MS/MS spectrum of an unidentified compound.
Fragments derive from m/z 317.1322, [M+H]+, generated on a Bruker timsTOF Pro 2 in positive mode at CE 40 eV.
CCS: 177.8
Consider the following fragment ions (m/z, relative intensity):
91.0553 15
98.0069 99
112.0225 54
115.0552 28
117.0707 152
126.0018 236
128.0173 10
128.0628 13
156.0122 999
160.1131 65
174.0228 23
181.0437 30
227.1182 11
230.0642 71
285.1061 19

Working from [M+H]+: M = 317.1322 - 1.0073 = 316.1249 Da.
Mass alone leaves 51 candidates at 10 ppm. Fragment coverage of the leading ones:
C11H19F3N2O5 +1.0 ppm, 81%
C17H20N2O2S +1.2 ppm, 99%
C14H21FN2O3S -2.4 ppm, 96%
C12H21ClN6S +3.9 ppm, 93%
C14H18F2N2O4 +4.6 ppm, 98%
Fragment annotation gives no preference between C17H20N2O2S and C14H18F2N2O4; C17H20N2O2S is the formula (+1.2 ppm, RDBE 9).
The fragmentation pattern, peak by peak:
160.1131 C11H14N+, loss of C6H7NO2S
156.0122 C6H6NO2S+, loss of C11H15N
126.0018 C5H4NOS+, loss of C12H17NO
117.0707 C9H9+, loss of C8H12N2O2S
98.0069 C4H4NS+, loss of C13H17NO2
Assign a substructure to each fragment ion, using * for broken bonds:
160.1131 *N1CCC(c2ccccc2)CC1
156.0122 *C(=O)c1csc(COC)n1
126.0018 *c1csc(COC)n1
98.0069 *Cc1nc(*)cs1
Our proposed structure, COCc1nc(C(=O)N2CCC(c3ccccc3)CC2)cs1, matches the formula C17H20N2O2S.
